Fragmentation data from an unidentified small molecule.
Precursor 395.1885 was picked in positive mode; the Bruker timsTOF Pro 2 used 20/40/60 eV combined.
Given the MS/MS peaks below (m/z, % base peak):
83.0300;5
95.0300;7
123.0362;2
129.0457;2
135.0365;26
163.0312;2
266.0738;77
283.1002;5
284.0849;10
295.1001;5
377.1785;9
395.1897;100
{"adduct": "[M+H]+", "neutral_mass": "394.1805", "fragments": "377.1785 C22H22FN4O+, 295.1001 C16H12FN4O+, 284.0849 C15H11FN3O2+, 266.0738 C15H9FN3O+, 95.0300 C6H4F+", "formula": "C22H23FN4O2", "smiles": "CC(O)C1CCN(C(=O)c2nc(-c3ccccc3)n(-c3ccc(F)cc3)n2)CC1", "name": "(1R)-1-{1-[1-(4-fluorophenyl)-5-phenyl-1H-1,2,4-triazole-3-carbonyl]piperidin-4-yl}ethan-1-ol"}
